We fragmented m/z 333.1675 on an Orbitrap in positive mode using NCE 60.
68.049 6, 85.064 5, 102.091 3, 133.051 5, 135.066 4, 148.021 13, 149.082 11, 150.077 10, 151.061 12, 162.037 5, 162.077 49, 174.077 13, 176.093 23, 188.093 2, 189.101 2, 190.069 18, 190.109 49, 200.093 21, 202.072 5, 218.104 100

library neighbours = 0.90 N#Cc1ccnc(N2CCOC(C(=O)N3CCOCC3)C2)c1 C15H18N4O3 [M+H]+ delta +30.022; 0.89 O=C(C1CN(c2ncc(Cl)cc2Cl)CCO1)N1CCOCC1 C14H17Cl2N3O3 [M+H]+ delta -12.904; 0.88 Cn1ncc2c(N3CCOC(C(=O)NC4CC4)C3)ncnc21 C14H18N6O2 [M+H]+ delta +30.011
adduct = [M+H]+
candidate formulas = C10H23F3N6OS (-1.2 ppm), C9H26Cl2N8O (-1.3 ppm), C15H20N6O3 (+1.6 ppm), C10H21ClN10O (+4.2 ppm); 21 CHNOPSFCl formulas within 5 ppm
formula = C15H20N6O3
fragments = 218.104 C10H12N5O+, 190.109 C9H12N5+, 162.077 C7H8N5+
name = 9-methyl-6-[2-(morpholine-4-carbonyl)morpholin-4-yl]-9H-purine
smiles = C1C(C(=O)N2CCOCC2)OCCN1c1ncnc2c1ncn2C
